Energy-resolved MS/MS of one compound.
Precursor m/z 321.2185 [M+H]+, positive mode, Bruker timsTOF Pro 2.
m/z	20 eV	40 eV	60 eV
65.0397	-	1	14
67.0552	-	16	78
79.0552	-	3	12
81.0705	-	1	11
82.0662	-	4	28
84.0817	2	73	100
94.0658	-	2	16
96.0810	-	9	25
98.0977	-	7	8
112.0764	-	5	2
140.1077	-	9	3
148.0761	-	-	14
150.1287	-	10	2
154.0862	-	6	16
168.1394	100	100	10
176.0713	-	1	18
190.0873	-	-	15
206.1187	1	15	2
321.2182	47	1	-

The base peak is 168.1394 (C10H18NO+) when the collision energy is low and 84.0817 (C5H10N+) when it is high.
Fragment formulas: 206.1187 C12H16NO2+; 190.0873 C11H12NO2+; 176.0713 C10H10NO2+; 168.1394 C10H18NO+; 154.0862 C8H12NO2+; 150.1287 C10H16N+; 148.0761 C9H10NO+; 96.0810 C6H10N+. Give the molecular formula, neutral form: C18H28N2O3. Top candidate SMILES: C1CCC1(O)CN1CCC(Nc2cc(OC)cc(OC)c2)CC1.
